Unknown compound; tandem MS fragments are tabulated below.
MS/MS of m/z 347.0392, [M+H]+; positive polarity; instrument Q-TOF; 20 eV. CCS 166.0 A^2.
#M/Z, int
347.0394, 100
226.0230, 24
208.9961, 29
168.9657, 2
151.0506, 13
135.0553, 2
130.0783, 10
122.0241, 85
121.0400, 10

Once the [M+H]+ adduct is accounted for, M = 347.0392 - 1.0073 = 346.0319 Da.
Allowing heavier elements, C16H15BrN2O2 fits at +0.7 ppm (RDBE 10).
Peak-by-peak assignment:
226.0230 C10H13BrN+, loss of C6H3NO2
208.9961 C10H10Br+, loss of C6H6N2O2
151.0506 C7H7N2O2+, loss of C9H9Br
130.0783 C10H10+, loss of C6H6BrN2O2
122.0241 C6H4NO2+, loss of C10H12BrN
121.0400 C6H5N2O+, loss of C10H11BrO
Substructures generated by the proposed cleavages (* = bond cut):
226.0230 *N1CC(Cc2ccc(Br)cc2)C1
208.9961 *CC(C*)Cc1ccc(Br)cc1
122.0241 *C(=O)c1cccnc1O
Compound: O=C(c1cccnc1O)N1CC(Cc2ccc(Br)cc2)C1; Formula: C16H15BrN2O2
